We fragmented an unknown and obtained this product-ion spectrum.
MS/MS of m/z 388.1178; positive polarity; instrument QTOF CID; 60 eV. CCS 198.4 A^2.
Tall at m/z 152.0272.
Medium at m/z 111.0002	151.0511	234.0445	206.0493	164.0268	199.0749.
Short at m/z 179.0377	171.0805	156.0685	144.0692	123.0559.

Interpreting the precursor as [M+H]+ gives M = 388.1178 - 1.0073, i.e. 387.1105 Da.
135 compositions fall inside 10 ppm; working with C18H18ClN5O3 (+1.8 ppm; RDBE 12).
Explained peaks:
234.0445 C11H9ClN3O+, loss of C7H10N2O2
206.0493 C10H9ClN3+, loss of C8H10N2O3
179.0377 C9H8ClN2+, loss of C9H11N3O3
156.0685 C10H8N2+, loss of C8H11ClN3O3
123.0559 C6H7N2O+, loss of C12H12ClN3O2
111.0002 C6H4Cl+, loss of C12H15N5O3
The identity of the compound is COCCn1nc(C(=O)Nc2cnn(-c3cccc(Cl)c3)c2C)ccc1=O, formula C18H18ClN5O3.
